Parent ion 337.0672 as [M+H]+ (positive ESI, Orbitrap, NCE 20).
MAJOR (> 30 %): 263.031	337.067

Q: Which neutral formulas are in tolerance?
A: C11H12F3N4O3P (0.0 ppm), C15H16N2O3S2 (-0.9 ppm), C15H14ClFN4S (-3.7 ppm), C13H7F3N6O2 (+5.0 ppm); 56 CHNOPSFCl formulas within 5 ppm
Q: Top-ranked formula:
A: C15H16N2O3S2
Q: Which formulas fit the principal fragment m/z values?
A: 263.031 C12H11N2OS2+
Q: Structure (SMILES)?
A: CCOC(=O)C1CCc2sc3ncnc(SCC(C)=O)c3c21
Q: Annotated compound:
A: ethyl 4-[(2-oxopropyl)sulfanyl]-6,7-dihydro-5H-cyclopenta[4,5]thieno[2,3-d]pyrimidine-5-carboxylate
